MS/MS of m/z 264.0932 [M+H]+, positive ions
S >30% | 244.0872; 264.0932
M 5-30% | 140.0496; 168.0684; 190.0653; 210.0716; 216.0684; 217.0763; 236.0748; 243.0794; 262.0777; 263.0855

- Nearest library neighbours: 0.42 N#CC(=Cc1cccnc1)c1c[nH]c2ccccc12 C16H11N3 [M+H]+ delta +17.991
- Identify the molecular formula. C16H10FN3
- Top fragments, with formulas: 263.0855 C16H10FN3+; 244.0872 C16H10N3+; 168.0684 C11H8N2+
- Class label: Organoheterocyclic compounds > Indoles and derivatives > Pyridoindoles
- Groups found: benzene ring, pyridine, indole, aryl fluoride
- Tentative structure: Fc1ccc(-c2ccc3c(c2)[nH]c2ccncc23)cn1
- MS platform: Orbitrap ID-X
- Which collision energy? stepped or merged NCE 20/60/75
